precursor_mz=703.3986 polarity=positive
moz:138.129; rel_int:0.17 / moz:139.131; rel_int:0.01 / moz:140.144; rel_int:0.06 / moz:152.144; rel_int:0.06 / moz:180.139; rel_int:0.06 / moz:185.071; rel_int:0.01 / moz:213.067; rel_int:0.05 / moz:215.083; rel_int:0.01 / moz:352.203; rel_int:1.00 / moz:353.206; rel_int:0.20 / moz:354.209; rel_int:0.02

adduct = [2M+H]+
neutral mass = 351.1947
formula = C21H25N3O2
fragments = 352.203 C21H26N3O2+; 180.139 C11H18NO+; 138.129 C9H16N+
smiles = O=C(Cn1cncc(-c2ccccc2)c1=O)N1CCCC2CCCCC21
name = 3-[2-(decahydroquinolin-1-yl)-2-oxoethyl]-5-phenyl-3,4-dihydropyrimidin-4-one
instrument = Bruker timsTOF Pro 2
collision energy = 60 eV
ccs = 266.9
